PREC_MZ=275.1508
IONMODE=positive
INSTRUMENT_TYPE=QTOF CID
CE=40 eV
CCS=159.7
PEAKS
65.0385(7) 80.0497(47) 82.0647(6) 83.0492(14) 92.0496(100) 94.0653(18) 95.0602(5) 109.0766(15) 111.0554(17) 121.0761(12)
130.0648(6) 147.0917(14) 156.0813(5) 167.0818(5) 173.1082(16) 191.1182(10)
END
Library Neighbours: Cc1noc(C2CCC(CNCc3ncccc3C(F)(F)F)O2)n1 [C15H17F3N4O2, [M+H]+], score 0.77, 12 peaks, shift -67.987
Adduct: [M+H]+
Neutral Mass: 274.1430
Formula: C14H18N4O2
Precursor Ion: C14H19N4O2+
Fragments: 173.1082 C11H13N2+; 147.0917 C9H11N2+; 111.0554 C5H7N2O+; 109.0766 C6H9N2+; 94.0653 C6H8N+; 92.0496 C6H6N+; 83.0492 C5H7O+; 80.0497 C5H6N+
Smiles: Cc1noc(C2CCC(CNCc3ccccn3)O2)n1
